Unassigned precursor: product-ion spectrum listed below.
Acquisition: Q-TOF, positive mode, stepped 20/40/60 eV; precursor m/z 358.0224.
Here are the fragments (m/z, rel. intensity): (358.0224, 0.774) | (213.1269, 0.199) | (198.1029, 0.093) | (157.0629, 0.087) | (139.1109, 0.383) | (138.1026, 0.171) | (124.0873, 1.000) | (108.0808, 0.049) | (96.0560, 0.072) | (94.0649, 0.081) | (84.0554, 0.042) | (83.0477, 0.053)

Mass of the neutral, [M+H]+ basis: 358.0224 - 1.0073 = 357.0151 Da
Elemental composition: C13H16BrN3O2S, +1.3 ppm, RDBE 7.
The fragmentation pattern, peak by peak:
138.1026 C7H12N3+, loss of C6H5BrO2S
124.0873 C6H10N3+, loss of C7H7BrO2S
108.0808 C7H10N+, loss of C6H7BrN2O2S
94.0649 C6H8N+, loss of C7H9BrN2O2S
84.0554 C3H6N3+, loss of C10H11BrO2S
Result: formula C13H16BrN3O2S, SMILES CC(C)(C)c1cc(NS(=O)(=O)c2ccc(Br)cc2)[nH]n1
